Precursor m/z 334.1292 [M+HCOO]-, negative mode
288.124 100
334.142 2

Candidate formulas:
C14H21F2NOS (-0.7 ppm), C16H19NO4 (-1.4 ppm), C11H20ClN5O2 (+1.5 ppm), C10H20N5O3P (+2.1 ppm), C6H21Cl2N9 (+4.5 ppm); 13 CHNOPSFCl formulas within 5 ppm
Which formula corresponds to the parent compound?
C16H19NO4
Assigned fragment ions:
288.124 C16H18NO4-
Structure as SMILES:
CCOC1CC2(C1)CC2NC(=O)c1cccc(C(=O)O)c1
Instrument:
Orbitrap ID-X
Which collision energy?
15% (normalized)
